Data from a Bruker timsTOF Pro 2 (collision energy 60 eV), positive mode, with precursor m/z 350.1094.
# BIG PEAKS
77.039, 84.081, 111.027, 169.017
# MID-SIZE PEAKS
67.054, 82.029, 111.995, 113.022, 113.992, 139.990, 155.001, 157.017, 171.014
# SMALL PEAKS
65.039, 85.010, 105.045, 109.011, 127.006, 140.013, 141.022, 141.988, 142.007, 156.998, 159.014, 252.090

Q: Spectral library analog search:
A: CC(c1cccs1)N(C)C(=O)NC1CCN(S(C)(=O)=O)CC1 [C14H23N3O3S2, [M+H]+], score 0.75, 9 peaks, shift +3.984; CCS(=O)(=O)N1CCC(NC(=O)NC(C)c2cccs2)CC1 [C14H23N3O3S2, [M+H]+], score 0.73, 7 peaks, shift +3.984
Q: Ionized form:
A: [M+H]+
Q: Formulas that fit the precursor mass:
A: C17H20ClN3OS (+1.6 ppm), C9H15F4N5O5 (+3.4 ppm), C13H26Cl2FNO2S (-6.9 ppm), C20H16FN3S (-7.9 ppm); 86 CHNOPSFCl formulas within 10 ppm
Q: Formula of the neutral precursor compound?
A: C17H20ClN3OS
Q: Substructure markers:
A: 84.081 = tetrahydropyridinium (piperidine type)
Q: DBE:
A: 9
Q: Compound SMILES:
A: O=C(c1cnc(NCCc2ccsc2)c(Cl)c1)N1CCCCC1
